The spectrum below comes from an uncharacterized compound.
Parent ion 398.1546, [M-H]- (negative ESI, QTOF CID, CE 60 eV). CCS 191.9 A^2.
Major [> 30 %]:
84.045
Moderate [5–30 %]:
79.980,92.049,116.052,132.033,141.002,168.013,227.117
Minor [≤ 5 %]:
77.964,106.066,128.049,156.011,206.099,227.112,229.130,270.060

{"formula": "C21H25N3O3S", "smiles": "NS(=O)(=O)c1ccccc1CN1CC(CCN2CCCC2=O)c2ccccc21", "name": "2-({3-[2-(2-oxopyrrolidin-1-yl)ethyl]-2,3-dihydro-1H-indol-1-yl}methyl)benzene-1-sulfonamide"}
